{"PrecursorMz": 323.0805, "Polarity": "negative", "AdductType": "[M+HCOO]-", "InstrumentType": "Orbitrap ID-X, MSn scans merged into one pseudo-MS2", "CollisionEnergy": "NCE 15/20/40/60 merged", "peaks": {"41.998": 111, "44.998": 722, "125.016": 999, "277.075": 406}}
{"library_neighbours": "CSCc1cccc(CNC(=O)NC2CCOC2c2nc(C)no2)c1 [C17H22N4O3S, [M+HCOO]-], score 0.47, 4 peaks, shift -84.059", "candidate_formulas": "C14H15ClN2O2 (+0.3 ppm), C10H16FN2O4P (-3.1 ppm), C9H16Cl2N6 (+3.4 ppm), C11H16ClFN2O3 (-3.8 ppm); 17 CHNOPSFCl formulas within 5 ppm", "formula": "C14H15ClN2O2", "fragments": "277.075 C14H14ClN2O2-, 125.016 C7H6Cl-, 41.998 CNO-", "diagnostic_ions": "41.998 = cyanate", "groups": "amide, benzene ring, aryl chloride", "smiles": "c1(CC(=O)NCc2c(C)noc2C)cccc(Cl)c1"}
